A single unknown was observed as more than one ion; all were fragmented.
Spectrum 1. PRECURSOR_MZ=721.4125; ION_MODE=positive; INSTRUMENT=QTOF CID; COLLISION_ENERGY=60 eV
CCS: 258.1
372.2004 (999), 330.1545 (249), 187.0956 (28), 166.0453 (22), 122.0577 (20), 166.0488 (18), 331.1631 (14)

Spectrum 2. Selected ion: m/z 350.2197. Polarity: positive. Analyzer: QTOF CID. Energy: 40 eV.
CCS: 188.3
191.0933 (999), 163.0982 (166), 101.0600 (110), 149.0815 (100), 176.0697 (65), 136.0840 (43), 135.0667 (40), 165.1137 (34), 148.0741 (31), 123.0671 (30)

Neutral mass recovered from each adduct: 349.2116 from 721.4125 as [2M+Na]+, 349.2124 from 350.2197 as [M+H]+.
{"formula": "C17H27N5O3", "fragments": "from the [2M+Na]+ precursor, 372.2004 C17H27N5NaO3+, 330.1545 C14H21N5NaO3+", "smiles": "CC1=C(C(=O)NC(C)CCC(=O)OC(C)C)C(C)n2ncnc2N1C"}
